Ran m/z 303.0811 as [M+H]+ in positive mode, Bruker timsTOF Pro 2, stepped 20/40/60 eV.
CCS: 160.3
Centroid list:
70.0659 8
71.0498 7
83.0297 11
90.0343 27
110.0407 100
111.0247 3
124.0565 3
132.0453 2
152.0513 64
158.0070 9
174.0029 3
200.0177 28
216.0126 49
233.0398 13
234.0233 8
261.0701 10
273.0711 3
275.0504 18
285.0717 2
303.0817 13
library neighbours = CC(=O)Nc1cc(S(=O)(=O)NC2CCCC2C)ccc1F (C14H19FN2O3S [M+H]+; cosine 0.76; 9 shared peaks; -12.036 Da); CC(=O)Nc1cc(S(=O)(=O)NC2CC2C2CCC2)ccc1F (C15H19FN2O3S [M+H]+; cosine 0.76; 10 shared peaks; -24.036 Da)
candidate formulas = C12H15FN2O4S (+0.6 ppm), C11H14N2O8 (-3.9 ppm), C14H16ClFO4 (+5.7 ppm), C13H16FO5P (+6.2 ppm); 61 CHNOPSFCl formulas within 10 ppm
formula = C12H15FN2O4S
fragments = 216.0126 C8H7FNO3S+, 200.0177 C8H7FNO2S+, 152.0513 C8H7FNO+, 110.0407 C6H5FN+, 90.0343 C6H4N+
smiles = CC(=O)Nc1cc(S(=O)(=O)NC2CCOC2)ccc1F
